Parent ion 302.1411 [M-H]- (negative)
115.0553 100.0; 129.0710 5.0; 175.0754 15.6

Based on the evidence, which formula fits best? C17H21NO4
Main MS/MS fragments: 129.0710 C10H9-, 115.0553 C9H7-
How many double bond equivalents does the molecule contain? 8
Functional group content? carboxylic acid; amide; benzene ring; morpholine
Identify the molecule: 2-{4-[2-(2-methylphenyl)cyclopropanecarbonyl]morpholin-2-yl}acetic acid
Inferred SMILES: Cc1ccccc1C1CC1C(=O)N1CCOC(CC(=O)O)C1
MS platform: Bruker timsTOF Pro 2
CE: 60 eV
CCS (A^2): 177.2
